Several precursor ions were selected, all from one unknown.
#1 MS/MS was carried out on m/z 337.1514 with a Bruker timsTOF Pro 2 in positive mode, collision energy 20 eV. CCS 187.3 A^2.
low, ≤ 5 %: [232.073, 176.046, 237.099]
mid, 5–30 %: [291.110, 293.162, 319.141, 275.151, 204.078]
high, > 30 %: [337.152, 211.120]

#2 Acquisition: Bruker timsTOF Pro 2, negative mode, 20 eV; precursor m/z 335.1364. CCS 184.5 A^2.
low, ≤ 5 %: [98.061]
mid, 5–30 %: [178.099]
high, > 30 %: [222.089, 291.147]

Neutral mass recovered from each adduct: 336.1441 from 337.1514 as [M+H]+; 336.1437 from 335.1364 as [M-H]-.
1. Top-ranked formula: C15H20N4O5
2. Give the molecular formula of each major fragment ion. from the [M-H]- precursor, 291.147 C14H19N4O3-, 222.089 C10H12N3O3-, 178.099 C9H12N3O-
3. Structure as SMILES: O=C(Cn1cc(NC(=O)C2(C(=O)O)CCC2)cn1)N1CCOCC1
